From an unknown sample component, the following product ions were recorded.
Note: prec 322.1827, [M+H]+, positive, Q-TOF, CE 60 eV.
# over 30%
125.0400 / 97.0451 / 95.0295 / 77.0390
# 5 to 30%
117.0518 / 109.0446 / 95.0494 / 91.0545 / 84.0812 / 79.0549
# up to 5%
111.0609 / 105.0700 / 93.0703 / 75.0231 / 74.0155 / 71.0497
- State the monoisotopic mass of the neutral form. 321.1752
- How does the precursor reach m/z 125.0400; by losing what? C8H20FNO3
- What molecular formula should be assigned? C15H25F2NO4
- Which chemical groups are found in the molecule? amide, alcohol, methoxy, morpholine
- Structure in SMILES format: COCC1CN(C(=O)C(F)(F)C2(O)CCCC2)CC(C)(C)O1
